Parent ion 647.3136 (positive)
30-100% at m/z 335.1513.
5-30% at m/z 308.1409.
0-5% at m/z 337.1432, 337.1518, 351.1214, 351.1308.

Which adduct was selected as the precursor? [2M+Na]+. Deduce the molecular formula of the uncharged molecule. C14H24N4O2S. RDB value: 5. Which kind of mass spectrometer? Bruker timsTOF Pro 2. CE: 20/40/60 eV combined. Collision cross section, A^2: 249.3.
